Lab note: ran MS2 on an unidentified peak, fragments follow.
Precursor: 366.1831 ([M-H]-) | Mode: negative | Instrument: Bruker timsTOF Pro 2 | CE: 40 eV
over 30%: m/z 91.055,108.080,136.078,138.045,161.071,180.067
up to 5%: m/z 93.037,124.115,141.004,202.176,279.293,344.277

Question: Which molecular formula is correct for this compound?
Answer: C21H25N3O3
Question: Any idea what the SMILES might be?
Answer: CC(C)c1cc(C(=O)NC2CCCN(Cc3ccccc3)C2=O)cc(O)n1
